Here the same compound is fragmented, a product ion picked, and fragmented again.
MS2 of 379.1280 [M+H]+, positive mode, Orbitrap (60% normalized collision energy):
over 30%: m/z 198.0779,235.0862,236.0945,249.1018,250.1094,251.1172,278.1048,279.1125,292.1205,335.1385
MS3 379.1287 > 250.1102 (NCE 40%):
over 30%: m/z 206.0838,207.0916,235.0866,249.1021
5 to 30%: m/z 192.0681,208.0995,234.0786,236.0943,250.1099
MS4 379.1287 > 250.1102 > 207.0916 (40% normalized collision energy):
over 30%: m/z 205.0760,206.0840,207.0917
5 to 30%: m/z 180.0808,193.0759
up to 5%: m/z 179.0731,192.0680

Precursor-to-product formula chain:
C21H19N2O5+ -(C5H5O4)-> C16H14N2O+ -(C2H3O)-> C14H11N2+
Question: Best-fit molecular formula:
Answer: C21H18N2O5
Question: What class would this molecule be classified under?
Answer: Alkaloids and derivatives > Camptothecins
Question: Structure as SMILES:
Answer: CCC1(O)C(=O)OCc2c1cc1n(c2=O)Cc2cc3cc(OC)ccc3nc2-1
Question: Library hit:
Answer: 10-Methoxycamptothecin
